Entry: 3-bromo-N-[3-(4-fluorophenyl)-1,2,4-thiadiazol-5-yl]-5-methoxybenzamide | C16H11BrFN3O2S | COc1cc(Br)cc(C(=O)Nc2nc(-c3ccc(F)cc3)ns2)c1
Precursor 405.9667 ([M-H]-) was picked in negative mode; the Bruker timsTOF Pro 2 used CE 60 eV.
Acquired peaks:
252.962	19
237.939	100
194.934	3
194.931	3
169.937	66
78.918	13
Ion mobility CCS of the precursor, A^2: 187.0
